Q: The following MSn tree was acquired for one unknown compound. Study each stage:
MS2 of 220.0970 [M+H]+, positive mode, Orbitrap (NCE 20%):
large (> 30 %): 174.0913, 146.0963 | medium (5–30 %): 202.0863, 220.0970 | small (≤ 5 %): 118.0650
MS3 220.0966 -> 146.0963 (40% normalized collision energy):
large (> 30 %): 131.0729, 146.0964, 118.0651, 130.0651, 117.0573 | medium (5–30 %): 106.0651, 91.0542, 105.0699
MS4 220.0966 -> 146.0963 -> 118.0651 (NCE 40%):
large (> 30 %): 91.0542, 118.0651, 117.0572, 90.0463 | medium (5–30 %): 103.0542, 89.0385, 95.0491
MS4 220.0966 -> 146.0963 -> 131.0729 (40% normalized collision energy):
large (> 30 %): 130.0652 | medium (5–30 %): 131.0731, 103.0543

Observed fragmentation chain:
C12H14NO3+ -(C2H2O3)-> C10H12N+ -(C2H4)-> C8H8N+
C12H14NO3+ -(C2H2O3)-> C10H12N+ -(CH3)-> C9H9N+
1. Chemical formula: C12H13NO3
2. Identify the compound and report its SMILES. O=C(O)CN1C(=O)CCCc2ccccc21
